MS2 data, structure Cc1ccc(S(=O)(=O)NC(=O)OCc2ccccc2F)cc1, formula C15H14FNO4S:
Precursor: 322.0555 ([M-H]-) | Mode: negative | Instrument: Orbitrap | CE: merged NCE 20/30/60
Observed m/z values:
322.0543=0.78 = C15H13FNO4S-, 196.0063=1.00, 132.0446=0.06, 125.0400=0.07, 95.0295=0.59, 93.0338=0.02, 75.0233=0.06, 41.9980=0.36 = CNO-
